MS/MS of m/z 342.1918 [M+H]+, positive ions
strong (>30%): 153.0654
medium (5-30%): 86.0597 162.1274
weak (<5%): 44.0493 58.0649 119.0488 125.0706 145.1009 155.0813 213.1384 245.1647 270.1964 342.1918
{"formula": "C18H23N5O2", "fragments": "162.1274 C11H16N+; 86.0597 C4H8NO+", "smiles": "Cc1ccccc1C1CCN(C(=O)c2cn(CC(=O)N(C)C)nn2)C1", "name": "N,N-dimethyl-2-{4-[3-(2-methylphenyl)pyrrolidine-1-carbonyl]-1H-1,2,3-triazol-1-yl}acetamide", "instrument": "Orbitrap ID-X", "collision_energy": "20% (normalized)"}
